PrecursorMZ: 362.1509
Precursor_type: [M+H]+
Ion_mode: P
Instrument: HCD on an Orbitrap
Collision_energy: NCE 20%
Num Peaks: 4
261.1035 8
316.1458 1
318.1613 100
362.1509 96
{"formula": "C18H20FN3O4", "precursor_ion": "C18H21FN3O4+", "fragments": "318.1613 C17H21FN3O2+; 261.1035 C14H14FN2O2+", "groups": "carboxylic acid, tertiary amine, aniline nitrogen, benzene ring, pyridine, piperazine, aryl fluoride", "smiles": "n12cc(C(=O)O)c(=O)c3cc(F)c(N4CCN(C)CC4)c(c31)OCC2C", "name": "Levofloxacin"}
